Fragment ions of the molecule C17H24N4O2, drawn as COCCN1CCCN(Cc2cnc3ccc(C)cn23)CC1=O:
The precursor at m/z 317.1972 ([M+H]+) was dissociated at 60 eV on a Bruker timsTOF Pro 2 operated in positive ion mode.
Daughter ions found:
BIG PEAKS, > 30 %: 133.077 145.077 114.092
MID-SIZE PEAKS, 5–30 %: 92.050 82.066 86.061
SMALL PEAKS, ≤ 5 %: 84.082 112.100 102.092 132.069 118.053 80.050 86.098
Collision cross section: 173.3
